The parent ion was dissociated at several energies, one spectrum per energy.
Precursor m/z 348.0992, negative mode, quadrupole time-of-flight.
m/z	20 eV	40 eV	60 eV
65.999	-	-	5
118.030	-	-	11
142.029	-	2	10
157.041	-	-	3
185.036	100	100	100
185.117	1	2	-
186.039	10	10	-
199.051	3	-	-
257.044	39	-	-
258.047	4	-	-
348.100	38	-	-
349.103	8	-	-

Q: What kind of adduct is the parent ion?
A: [M-H]-
Q: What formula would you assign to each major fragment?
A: 257.044 C12H7N3O4-, 185.036 C10H5N2O2-
Q: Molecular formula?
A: C19H15N3O4
Q: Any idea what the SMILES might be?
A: O=C(Cn1cnc2c(oc3ccccc32)c1=O)NOCc1ccccc1
